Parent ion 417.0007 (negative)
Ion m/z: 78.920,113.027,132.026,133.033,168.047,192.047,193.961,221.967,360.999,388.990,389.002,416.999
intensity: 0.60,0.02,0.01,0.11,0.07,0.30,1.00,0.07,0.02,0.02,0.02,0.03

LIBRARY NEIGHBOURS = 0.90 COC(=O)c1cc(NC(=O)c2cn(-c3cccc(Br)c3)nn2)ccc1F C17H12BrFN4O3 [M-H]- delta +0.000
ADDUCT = [M-H]-
FORMULA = C17H12BrFN4O3
FRAGMENTS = 221.967 C8H5BrN3-, 168.047 C8H7FNO2-, 78.920 Br-
DIAGNOSTIC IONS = 78.920 = bromide
RDBE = 13
SMILES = COC(=O)c1cc(NC(=O)c2cn(-c3ccccc3Br)nn2)ccc1F
INSTRUMENT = Bruker timsTOF Pro 2
COLLISION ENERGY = 20/40/60 eV combined
CCS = 193.7
